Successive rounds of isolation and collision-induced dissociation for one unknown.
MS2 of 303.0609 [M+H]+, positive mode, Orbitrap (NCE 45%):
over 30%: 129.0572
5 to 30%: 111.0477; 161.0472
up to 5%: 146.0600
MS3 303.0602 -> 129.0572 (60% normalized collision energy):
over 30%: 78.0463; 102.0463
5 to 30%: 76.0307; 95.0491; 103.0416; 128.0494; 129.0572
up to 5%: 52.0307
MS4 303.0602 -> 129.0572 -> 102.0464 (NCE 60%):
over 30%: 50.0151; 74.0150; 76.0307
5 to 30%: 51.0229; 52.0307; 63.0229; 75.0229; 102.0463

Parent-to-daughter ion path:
C15H12FN2O2S+ -(C6H5FNO2S)-> C9H7N+ -(CHN)-> C8H6+
Formula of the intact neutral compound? C15H11FN2O2S. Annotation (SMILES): O=S(=O)(Nc1cccc(F)c1)c1ccc2ncccc2c1. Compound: N-(3-fluorophenyl)quinoline-6-sulfonamide.
